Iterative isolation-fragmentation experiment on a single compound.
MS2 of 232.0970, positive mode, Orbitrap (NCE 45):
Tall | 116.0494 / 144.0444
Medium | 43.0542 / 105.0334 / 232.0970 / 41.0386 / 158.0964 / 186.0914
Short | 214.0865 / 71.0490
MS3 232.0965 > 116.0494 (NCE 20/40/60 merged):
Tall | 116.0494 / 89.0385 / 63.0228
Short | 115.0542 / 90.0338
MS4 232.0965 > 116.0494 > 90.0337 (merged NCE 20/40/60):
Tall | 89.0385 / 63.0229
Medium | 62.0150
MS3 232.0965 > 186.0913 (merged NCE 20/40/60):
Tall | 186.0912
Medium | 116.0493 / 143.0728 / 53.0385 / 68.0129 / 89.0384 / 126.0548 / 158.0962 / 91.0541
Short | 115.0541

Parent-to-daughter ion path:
C13H14NO3+ -(C5H8O3)-> C8H6N+ -(C2H2)-> C6H4N+
C13H14NO3+ -(CH2O2)-> C12H12NO+
adduct	[M+H]+
formula	C13H13NO3
smiles	CC(C)c1oc(-c2ccccc2)nc1C(=O)O
